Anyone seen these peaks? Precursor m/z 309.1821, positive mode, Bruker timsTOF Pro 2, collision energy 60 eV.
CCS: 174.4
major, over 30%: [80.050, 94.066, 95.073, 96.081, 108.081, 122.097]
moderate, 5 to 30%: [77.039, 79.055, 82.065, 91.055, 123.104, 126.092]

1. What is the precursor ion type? [M+H-H2O]+
2. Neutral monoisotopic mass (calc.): 326.1855
3. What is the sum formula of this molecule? C17H22N6O
4. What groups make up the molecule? secondary amine, urea, pyridine, pyrrolidine, pyrazole
5. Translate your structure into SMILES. O=C(Nc1cnn(Cc2ccccn2)c1)N1CCCC12CCNC2
